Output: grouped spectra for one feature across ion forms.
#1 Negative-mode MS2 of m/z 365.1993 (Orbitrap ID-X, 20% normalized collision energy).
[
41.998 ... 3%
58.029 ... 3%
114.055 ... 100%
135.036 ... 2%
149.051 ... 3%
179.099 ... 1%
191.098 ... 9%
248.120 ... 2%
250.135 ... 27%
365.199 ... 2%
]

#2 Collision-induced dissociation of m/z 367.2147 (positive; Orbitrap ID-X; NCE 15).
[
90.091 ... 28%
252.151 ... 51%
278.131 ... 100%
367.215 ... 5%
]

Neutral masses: 366.2066 from 365.1993 as [M-H]-; 366.2074 from 367.2147 as [M+H]+.
Give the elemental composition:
C18H27FN4O3
Major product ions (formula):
from the [M-H]- precursor, 191.098 C11H12FN2-, 114.055 C5H8NO2-
Write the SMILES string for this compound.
CC(=O)N1CCCN(c2ccc(F)cc2NC(=O)NC(C)(C)CO)CC1
